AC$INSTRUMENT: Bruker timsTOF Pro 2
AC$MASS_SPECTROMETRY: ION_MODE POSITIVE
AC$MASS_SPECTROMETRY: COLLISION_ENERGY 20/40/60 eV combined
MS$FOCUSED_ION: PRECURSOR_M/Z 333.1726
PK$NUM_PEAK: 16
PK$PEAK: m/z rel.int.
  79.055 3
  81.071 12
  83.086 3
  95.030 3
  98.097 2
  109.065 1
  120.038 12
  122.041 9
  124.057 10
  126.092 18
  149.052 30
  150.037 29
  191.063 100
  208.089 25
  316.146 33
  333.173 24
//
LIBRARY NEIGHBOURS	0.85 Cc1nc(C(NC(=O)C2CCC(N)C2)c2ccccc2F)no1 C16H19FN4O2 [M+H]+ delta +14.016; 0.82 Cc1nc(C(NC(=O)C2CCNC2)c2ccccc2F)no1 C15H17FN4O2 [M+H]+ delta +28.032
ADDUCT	[M+H]+
NEUTRAL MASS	332.1649
CANDIDATE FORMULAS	C17H21FN4O2 (+1.4 ppm), C14H25ClF4N2 (+3.3 ppm), C10H26FN4O5P (+8.5 ppm); 40 CHNOPSFCl formulas within 10 ppm
FORMULA	C17H21FN4O2
FRAGMENTS	316.146 C17H19FN3O2+; 208.089 C10H11FN3O+; 191.063 C10H8FN2O+; 150.037 C8H5FNO+; 149.052 C8H6FN2+; 126.092 C7H12NO+; 124.057 C7H7FN+; 81.071 C6H9+
RDBE	9
SMILES	Cc1nc(C(NC(=O)C2CCCC(N)C2)c2ccccc2F)no1
